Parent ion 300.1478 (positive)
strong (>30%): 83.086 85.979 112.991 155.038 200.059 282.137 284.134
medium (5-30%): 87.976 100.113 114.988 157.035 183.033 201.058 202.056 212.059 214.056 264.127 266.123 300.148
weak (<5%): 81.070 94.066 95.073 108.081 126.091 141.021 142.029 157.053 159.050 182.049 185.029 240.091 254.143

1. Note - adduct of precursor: [M+H]+
2. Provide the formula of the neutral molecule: C14H22ClN3O2
3. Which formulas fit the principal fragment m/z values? 282.137 C14H21ClN3O+; 264.127 C14H19ClN3+; 212.059 C9H11ClN3O+; 200.059 C8H11ClN3O+; 155.038 C7H8ClN2+; 112.991 C4H2ClN2+; 100.113 C6H14N+; 83.086 C6H11+
4. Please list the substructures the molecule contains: amide; alcohol; pyrimidine; aryl chloride
5. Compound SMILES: CC(C)CC(O)CNC(=O)c1nc(C(C)C)ncc1Cl
6. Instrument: Bruker timsTOF Pro 2
7. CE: 20/40/60 eV combined
8. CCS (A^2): 174.3
